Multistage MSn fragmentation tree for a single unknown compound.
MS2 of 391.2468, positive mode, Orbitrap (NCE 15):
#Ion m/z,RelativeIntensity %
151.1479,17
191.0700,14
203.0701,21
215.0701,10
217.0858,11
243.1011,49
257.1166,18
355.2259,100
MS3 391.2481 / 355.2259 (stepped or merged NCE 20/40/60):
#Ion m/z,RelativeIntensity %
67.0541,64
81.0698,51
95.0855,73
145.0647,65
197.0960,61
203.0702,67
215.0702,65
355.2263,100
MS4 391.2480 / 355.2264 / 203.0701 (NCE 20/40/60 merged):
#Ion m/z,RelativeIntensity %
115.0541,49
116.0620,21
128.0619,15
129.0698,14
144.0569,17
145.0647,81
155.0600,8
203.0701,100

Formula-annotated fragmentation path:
C23H35O5+, minus H4O2 gives C23H31O3+, minus C11H20 gives C12H11O3+
How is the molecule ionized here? [M+H]+
Formula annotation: C23H34O5
Molecule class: Benzene and substituted derivatives / Phenoxyacetic acid derivatives
Structure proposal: C12Cc3c(cccc3OCC(=O)O)CC1C(CCC(O)CCCCC)C(O)C2
What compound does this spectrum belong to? Treprostinil
